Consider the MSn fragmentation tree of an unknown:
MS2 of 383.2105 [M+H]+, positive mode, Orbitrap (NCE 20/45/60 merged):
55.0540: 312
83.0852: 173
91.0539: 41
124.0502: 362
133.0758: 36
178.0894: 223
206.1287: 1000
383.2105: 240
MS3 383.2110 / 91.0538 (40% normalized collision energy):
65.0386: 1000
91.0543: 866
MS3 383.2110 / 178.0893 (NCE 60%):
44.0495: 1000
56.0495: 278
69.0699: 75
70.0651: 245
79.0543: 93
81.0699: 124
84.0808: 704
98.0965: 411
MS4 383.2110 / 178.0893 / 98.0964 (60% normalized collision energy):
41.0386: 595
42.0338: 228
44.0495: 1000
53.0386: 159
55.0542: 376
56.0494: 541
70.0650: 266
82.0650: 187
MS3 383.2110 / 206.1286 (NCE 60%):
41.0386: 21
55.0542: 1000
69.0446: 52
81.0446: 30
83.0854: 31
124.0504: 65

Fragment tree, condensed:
C18H31N4O3S+, minus C11H15N3O gives C7H16NO2S+, minus CH4O2S gives C6H12N+
C18H31N4O3S+, minus C7H15NO2S gives C11H16N3O+
What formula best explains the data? C18H30N4O3S
SMILES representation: Cn1cc(NC(=O)N2CCCC(CS(C)(=O)=O)C2)c(C2CCCCC2)n1
